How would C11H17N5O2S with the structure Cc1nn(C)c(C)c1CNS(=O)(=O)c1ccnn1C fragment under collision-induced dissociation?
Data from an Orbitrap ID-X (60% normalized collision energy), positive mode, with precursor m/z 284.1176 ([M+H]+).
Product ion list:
145.0063	15
124.0867	13
123.0914	100
111.0914	29
97.0757	11
97.0393	14
82.0648	16
56.0493	16
